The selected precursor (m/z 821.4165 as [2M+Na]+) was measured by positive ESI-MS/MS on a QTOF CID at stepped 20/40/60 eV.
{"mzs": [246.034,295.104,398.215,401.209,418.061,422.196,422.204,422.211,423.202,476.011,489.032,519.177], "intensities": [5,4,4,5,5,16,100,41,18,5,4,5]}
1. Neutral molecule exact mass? 399.2131
2. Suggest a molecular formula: C18H25N9O2
3. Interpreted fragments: 295.104 C13H11N8O+
4. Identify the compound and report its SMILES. OCC1(Cn2cnc3c(N4CCCC(c5nnn[nH]5)C4)ncnc32)CCOCC1
